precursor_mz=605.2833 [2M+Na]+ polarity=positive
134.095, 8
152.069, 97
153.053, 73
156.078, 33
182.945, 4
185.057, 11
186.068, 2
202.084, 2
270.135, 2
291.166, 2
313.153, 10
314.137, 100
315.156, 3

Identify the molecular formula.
C16H21NO4
Formula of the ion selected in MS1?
C32H42N2NaO8+
For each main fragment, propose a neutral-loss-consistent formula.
314.137 C16H21NNaO4+; 185.057 C10H10NaO2+; 156.078 C9H11NNa+; 152.069 C6H11NNaO2+; 134.095 C9H12N+
Groups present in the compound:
carboxylic acid, amide, benzene ring
What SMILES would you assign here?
CCC(NC(=O)C1CCCOC1)(C(=O)O)c1ccccc1
Instrument:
Bruker timsTOF Pro 2
Which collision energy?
60 eV
CCS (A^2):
237.9
